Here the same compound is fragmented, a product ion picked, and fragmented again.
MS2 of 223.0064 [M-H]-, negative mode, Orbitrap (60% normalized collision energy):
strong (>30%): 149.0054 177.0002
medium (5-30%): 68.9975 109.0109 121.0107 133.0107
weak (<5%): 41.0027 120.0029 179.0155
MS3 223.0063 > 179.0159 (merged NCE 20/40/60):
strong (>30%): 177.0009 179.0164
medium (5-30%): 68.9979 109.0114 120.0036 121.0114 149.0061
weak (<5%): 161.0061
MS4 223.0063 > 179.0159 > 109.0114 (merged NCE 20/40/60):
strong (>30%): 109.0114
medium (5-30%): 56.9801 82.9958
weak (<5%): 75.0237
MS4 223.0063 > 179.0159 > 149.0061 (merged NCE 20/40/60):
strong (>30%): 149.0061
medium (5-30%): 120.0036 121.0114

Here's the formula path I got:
C10H7O4S- -(CO2)-> C9H7O2S- -(CH2O)-> C8H5OS-
1. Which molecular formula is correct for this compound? C10H8O4S
2. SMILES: O=C(O)C(O)c1ccc(O)c2ccsc12
